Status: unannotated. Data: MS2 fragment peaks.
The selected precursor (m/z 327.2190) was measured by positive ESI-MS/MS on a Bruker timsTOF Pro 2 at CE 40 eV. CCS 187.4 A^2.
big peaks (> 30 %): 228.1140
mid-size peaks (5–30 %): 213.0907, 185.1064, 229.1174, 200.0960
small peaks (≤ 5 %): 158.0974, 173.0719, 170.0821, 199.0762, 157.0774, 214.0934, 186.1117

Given [M+H]+, one obtains M = 327.2190 - 1.0073 = 326.2117 Da.
A 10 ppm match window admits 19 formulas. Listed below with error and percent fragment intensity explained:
C18H31ClN2O -2.4 ppm, 70%
C19H26N4O +3.3 ppm, 82%
C9H24F2N10O +4.5 ppm, 68%
C14H26F4N4 +7.2 ppm, 65%
C12H23FN10 +8.0 ppm, 68%
Highest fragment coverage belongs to C19H26N4O, which deviates by +3.3 ppm and has RDBE 9.
Breaking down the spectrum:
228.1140 C13H14N3O+, loss of C6H13N
213.0907 C12H11N3O+, loss of C7H16N
199.0762 C11H9N3O+, loss of C8H18N
Pieces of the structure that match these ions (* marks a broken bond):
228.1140 *C(=O)Nc1cnn(-c2cccc(C)c2)c1CC
199.0762 *C(=O)Nc1cnn(-c2cccc(C)c2)c1*
Confirmed: CCc1c(NC(=O)N2CCCCCC2)cnn1-c1cccc(C)c1 (C19H26N4O).
